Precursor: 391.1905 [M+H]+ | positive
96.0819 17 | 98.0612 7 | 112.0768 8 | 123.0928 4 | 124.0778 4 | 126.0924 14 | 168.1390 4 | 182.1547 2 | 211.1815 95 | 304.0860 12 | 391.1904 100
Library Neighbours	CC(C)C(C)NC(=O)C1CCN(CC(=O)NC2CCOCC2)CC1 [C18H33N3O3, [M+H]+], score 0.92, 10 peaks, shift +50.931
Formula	C20H27ClN4O2
Fragments	304.0860 C15H15ClN3O2+; 211.1815 C12H23N2O+; 126.0924 C7H12NO+; 112.0768 C6H10NO+; 96.0819 C6H10N+
Smiles	CC(C)C(C)NC(=O)C1CCN(Cc2nc3ccc(Cl)cc3c(=O)[nH]2)CC1
Instrument	Bruker timsTOF Pro 2
Collision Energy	20/40/60 eV combined
Ccs	198.7
